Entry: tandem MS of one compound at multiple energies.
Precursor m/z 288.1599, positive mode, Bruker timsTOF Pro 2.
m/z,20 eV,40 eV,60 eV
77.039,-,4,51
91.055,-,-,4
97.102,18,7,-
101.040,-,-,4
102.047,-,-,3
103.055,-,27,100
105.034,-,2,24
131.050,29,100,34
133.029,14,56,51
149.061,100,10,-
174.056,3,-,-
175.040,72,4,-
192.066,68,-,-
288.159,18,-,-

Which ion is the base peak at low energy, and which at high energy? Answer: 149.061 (C9H9O2+) and 103.055 (C8H7+), respectively.
- Which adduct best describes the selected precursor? [M+H]+
- List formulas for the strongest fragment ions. 192.066 C10H10NO3+, 175.040 C10H7O3+, 149.061 C9H9O2+, 133.029 C8H5O2+, 131.050 C9H7O+, 105.034 C7H5O+, 103.055 C8H7+, 97.102 C7H13+
- Molecular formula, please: C17H21NO3
- Top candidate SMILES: O=C(CC1OC(=O)c2ccccc21)NC1CCCCCC1
